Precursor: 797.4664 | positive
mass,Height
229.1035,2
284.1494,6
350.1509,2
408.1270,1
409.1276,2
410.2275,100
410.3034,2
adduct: [2M+Na]+
formula: C19H29N7O2
fragments: 410.2275 C19H29N7NaO2+, 284.1494 C15H18N5O+
groups: amide, methoxy, secondary amine, pyrrolidine, pyrazole, pyrimidine
smiles: CNC(=O)c1nc(C)c(C)c(N2CCC(NCc3c(C)cnn3COC)C2)n1
instrument: Bruker timsTOF Pro 2
collision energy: 60 eV
ccs: 270.4
